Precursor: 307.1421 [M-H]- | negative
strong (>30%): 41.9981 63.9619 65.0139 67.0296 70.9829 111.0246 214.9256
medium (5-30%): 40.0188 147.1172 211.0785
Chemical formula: C14H20N4O4
Determine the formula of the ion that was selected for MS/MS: C14H19N4O4-
Instrument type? Orbitrap ID-X
Collision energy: NCE 60
